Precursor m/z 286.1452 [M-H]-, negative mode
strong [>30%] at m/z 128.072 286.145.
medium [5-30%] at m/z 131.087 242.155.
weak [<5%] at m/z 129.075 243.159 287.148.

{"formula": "C17H21NO3", "fragments": "242.155 C16H20NO-; 131.087 C10H11-; 128.072 C6H10NO2-", "neutral_losses": "CO2 (carbon dioxide) to 242.155", "smiles": "C(=O)(CCC=Cc1ccccc1)N1CCCC(C(=O)O)C1", "instrument": "Bruker timsTOF Pro 2", "collision_energy": "20 eV", "ccs": "171.8"}
